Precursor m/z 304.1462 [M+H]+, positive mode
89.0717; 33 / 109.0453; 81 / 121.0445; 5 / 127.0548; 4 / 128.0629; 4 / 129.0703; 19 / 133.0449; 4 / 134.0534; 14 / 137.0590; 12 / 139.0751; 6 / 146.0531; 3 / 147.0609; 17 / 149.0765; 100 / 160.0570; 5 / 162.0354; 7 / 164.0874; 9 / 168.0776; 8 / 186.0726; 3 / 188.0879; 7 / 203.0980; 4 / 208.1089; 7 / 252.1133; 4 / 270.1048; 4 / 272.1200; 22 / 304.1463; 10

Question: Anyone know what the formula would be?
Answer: C16H18FN3O2
Question: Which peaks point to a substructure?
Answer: 109.0453 = fluorobenzyl
Question: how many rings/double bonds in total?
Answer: 9
Question: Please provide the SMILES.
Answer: COCc1nc(O)cc(N2CCCC2c2ccc(F)cc2)n1
Question: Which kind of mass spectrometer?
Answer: Bruker timsTOF Pro 2
Question: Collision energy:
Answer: 40 eV
Question: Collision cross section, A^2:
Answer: 171.7
